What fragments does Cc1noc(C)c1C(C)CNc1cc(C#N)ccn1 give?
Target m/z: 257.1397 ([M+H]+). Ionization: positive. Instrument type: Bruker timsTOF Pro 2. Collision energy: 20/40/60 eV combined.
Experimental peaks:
Dominant, >30%: 96.081 [C6H10N+],138.092 [C8H12NO+]
Intermediate, 5-30%: 80.050 [C5H6N+],81.058 [C5H7N+],94.066 [C6H8N+],95.073 [C6H9N+],103.030 [C6H3N2+],132.056 [C7H6N3+],160.087 [C9H10N3+],257.140 [C14H17N4O+]
Minor, <5%: 77.039,79.055
CCS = 159.9
